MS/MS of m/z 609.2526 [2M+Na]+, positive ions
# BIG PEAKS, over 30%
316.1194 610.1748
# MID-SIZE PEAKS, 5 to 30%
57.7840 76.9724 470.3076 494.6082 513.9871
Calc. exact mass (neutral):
293.1310
Candidate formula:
C13H19N5OS
Instrument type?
Bruker timsTOF Pro 2
Energy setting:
20 eV
Collision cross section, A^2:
228.3
